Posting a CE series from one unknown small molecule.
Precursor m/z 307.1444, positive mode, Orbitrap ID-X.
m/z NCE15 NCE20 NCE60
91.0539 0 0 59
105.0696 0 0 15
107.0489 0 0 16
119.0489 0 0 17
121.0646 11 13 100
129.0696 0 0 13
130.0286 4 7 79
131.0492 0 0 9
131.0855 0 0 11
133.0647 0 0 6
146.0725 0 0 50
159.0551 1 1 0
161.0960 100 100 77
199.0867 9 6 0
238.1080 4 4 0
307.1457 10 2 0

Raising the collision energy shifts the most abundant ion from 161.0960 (C11H13O+) to 121.0646 (C8H9O+).
- Identify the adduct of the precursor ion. [M+H-H2O]+
- Exercise: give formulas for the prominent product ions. 161.0960 C11H13O+, 146.0725 C10H10O+, 131.0855 C10H11+, 130.0286 C8H4NO+, 129.0696 C10H9+, 121.0646 C8H9O+, 119.0489 C8H7O+, 107.0489 C7H7O+
- Elemental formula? C19H20N2O3
- Give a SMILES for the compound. COc1ccc(CC(C)(O)CNC(=O)c2cccc(C#N)c2)cc1
